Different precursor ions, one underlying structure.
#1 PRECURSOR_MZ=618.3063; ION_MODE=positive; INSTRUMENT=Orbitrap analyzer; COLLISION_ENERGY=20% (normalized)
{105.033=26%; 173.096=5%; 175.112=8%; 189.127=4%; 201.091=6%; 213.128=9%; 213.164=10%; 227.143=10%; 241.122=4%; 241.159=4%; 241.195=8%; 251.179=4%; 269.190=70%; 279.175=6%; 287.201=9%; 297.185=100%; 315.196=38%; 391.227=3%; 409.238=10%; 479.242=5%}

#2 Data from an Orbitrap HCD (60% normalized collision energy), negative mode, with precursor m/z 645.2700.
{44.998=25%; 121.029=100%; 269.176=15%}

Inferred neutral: 600.2725 from 618.3063 as [M+NH4]+; 600.2718 from 645.2700 as [M+HCOO]-
1. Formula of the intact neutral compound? C36H40O8
2. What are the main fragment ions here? from the [M+HCOO]- precursor, 121.029 C7H5O2-; 44.998 CHO2-
3. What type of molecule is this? Diterpenoids
4. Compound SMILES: CC(=O)OC12CC(C)C(OC(=O)c3ccccc3)C1C=C(C)C(OC(=O)c1ccccc1)CC(=O)C(C)(C)C=CC(C)C2=O
